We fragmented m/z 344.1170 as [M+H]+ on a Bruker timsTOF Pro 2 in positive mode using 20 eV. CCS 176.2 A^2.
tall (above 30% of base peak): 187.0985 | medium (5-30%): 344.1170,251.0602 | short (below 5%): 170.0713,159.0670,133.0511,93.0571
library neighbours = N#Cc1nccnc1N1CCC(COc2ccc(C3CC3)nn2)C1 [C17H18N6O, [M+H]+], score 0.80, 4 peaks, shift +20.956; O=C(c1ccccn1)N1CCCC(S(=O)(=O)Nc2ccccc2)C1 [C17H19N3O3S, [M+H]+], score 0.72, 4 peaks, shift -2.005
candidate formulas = C16H17N5O2S (-1.7 ppm), C11H17F4N5OS (+2.1 ppm), C9H19F5N3O3P (+3.8 ppm), C15H22Cl2F3N (+4.6 ppm), C16H22FNO2S2 (+6.2 ppm); 68 CHNOPSFCl formulas within 10 ppm
formula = C16H17N5O2S
fragments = 251.0602 C10H11N4O2S+; 187.0985 C10H11N4+; 133.0511 C6H5N4+
smiles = N#Cc1nccnc1N1CCCC(S(=O)(=O)Nc2ccccc2)C1
